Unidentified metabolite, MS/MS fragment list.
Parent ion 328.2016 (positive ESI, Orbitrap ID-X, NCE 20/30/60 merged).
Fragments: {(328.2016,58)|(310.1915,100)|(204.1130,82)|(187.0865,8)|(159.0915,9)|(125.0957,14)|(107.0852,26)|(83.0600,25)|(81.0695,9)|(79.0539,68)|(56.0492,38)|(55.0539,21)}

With [M+H]+ as the ion type, we get M = 328.2016 - 1.0073 = 327.1943.
Formula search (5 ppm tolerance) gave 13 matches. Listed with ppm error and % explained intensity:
C9H23F2N9O2 +0.1 ppm, 76%
C19H25N3O2 -1.1 ppm, 100%
C16H26FN3O3 -4.6 ppm, 75%
Assigned: C19H25N3O2; ppm error -1.1; rings + double bonds 9.
Major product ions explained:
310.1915 C19H24N3O+, loss of water (H2O)
204.1130 C11H14N3O+, loss of C8H12O
125.0957 C8H13O+, loss of C11H13N3O
107.0852 C8H11+, loss of C11H15N3O2
83.0600 C4H7N2+, loss of C15H19NO2
81.0695 C6H9+, loss of C13H17N3O2
79.0539 C6H7+, loss of C13H19N3O2
56.0492 C3H6N+, loss of C16H20N2O2
55.0539 C4H7+, loss of C15H19N3O2
Proposed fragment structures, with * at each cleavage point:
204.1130 *Nc1c(C)n(C)n(-c2ccccc2)c1=O
125.0957 *C(=O)CCC1CCCC1
81.0695 *CC1CCCC1
79.0539 *c1ccccc1
Here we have 3-cyclopentyl-N-(1,5-dimethyl-3-oxo-2-phenyl-2,3-dihydro-1H-pyrazol-4-yl)propanamide, C19H25N3O2, whose SMILES is Cc1c(NC(=O)CCC2CCCC2)c(=O)n(-c2ccccc2)n1C.
